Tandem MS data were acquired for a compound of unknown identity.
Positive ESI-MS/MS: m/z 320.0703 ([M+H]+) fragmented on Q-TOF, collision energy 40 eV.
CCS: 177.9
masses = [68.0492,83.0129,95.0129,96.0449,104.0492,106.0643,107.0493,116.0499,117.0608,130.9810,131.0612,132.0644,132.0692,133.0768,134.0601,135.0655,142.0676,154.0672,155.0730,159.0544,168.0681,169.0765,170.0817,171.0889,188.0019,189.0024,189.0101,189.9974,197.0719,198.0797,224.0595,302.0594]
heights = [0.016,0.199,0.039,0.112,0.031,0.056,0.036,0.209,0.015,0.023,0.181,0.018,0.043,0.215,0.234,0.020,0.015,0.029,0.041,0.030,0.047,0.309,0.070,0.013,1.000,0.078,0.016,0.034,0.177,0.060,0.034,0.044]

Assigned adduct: [M+H]+. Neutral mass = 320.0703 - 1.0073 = 319.0630 Da.
Accurate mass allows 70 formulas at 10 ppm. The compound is C14H13N3O4S (+1.1 ppm, 10 rings plus double bonds).
Product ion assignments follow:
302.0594 C14H12N3O3S+, loss of water (H2O)
198.0797 C12H10N2O+, loss of C2H4NO3S
197.0719 C12H9N2O+, loss of C2H5NO3S
188.0019 C6H6NO4S+, loss of C8H8N2
133.0768 C8H9N2+, loss of C6H5NO4S
132.0692 C8H8N2+, loss of C6H6NO4S
131.0612 C8H7N2+, loss of C6H7NO4S
116.0499 C8H6N+, loss of C6H8N2O4S
95.0129 C5H3O2+, loss of C9H11N3O2S
Give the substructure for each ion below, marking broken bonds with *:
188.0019 *C(=O)c1coc(S(=O)(=O)NC)c1
133.0768 *Nc1cccc2[nH]ccc12
132.0692 *Nc1cccc2[nH]ccc12
131.0612 *Nc1cccc2[nH]ccc12
The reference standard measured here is N-(1H-indol-4-yl)-5-(methylsulfamoyl)furan-3-carboxamide, C14H13N3O4S, c1c[nH]c2cccc(NC(=O)c3coc(S(=O)(=O)NC)c3)c12.
